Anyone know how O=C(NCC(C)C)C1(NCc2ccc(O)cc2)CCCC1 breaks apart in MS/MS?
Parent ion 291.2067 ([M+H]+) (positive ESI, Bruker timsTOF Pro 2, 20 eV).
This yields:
strong (>30%): 107.049 [C7H7O+] 185.165 [C10H21N2O+]
medium (5-30%): 84.081 [C5H10N+] 168.139 [C10H18NO+]
Ion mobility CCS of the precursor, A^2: 177.5
